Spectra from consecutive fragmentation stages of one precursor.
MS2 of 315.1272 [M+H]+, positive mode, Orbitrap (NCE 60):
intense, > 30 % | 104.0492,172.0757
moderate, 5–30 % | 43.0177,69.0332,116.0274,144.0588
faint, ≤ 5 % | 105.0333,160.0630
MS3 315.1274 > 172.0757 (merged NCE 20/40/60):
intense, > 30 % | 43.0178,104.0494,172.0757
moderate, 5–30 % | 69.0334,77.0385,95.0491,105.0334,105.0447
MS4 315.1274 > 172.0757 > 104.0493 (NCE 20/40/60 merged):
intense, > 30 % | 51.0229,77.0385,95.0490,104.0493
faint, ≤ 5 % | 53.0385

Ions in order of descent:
C16H19N4OS+ -(C5H9N3S)-> C11H10NO+
formula: C16H18N4OS
smiles: CCn1c(C)nnc1SCc1nc(-c2ccccc2)oc1C
